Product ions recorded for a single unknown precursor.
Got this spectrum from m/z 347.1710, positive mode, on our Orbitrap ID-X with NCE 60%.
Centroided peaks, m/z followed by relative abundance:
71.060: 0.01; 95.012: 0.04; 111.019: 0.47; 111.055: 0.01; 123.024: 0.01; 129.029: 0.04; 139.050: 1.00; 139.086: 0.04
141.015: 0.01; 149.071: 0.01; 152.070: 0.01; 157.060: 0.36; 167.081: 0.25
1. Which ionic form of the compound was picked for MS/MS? [M+H]+
2. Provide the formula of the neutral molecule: C17H22N4O4
3. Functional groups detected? amide, piperazine, furan, pyrazole
4. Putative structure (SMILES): CCOc1nn(CC)cc1C(=O)N1CCN(C(=O)c2ccco2)CC1
